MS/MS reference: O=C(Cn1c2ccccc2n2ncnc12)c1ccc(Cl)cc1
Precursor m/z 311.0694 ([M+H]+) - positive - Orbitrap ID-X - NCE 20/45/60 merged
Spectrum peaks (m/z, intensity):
125.0150 22
138.9942 21
147.0550 2
153.0099 3
158.0584 18
159.0663 2
171.0663 34
172.0742 2
266.0478 2
311.0692 100
